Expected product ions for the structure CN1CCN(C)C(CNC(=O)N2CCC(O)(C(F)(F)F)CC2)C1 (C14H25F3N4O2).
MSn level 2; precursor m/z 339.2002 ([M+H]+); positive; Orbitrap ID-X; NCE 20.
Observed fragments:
95.0854 6
137.0268 2
170.1287 100 C8H16N3O+
194.1289 15 C10H16N3O+
339.1998 40 C14H26F3N4O2+
